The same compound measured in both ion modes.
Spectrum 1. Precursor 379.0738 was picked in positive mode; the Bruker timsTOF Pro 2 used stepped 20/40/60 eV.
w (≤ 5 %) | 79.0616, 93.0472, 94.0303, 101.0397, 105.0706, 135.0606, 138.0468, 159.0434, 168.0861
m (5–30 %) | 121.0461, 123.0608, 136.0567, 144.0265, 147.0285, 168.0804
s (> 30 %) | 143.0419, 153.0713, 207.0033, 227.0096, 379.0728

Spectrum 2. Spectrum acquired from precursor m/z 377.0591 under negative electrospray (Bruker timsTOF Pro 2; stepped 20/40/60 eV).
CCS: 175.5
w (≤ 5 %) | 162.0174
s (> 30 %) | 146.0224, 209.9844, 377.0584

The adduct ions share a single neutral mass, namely 378.0665 from 379.0738 as [M+H]+, 378.0664 from 377.0591 as [M-H]-.
1. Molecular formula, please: C15H14F4N2O3S
2. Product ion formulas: from the [M-H]- precursor, 209.9844 C6H3F3NO2S-; 146.0224 C6H3F3N-
3. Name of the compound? N-[1-(4-fluorophenyl)-2-methoxyethyl]-6-(trifluoromethyl)pyridine-3-sulfonamide
4. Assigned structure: COCC(NS(=O)(=O)c1ccc(C(F)(F)F)nc1)c1ccc(F)cc1
